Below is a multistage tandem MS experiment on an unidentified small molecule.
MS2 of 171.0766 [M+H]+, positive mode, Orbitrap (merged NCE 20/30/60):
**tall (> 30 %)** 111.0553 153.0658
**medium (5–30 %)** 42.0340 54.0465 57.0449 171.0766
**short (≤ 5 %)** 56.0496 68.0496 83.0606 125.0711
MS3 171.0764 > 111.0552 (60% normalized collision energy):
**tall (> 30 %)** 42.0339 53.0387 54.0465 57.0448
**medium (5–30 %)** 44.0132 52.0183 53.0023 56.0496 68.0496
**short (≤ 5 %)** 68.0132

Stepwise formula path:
C7H11N2O3+ -(C2H4O2)-> C5H7N2O+
1. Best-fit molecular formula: C7H10N2O3
2. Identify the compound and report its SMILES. O=C1NN=C(C)C1CCC(=O)O
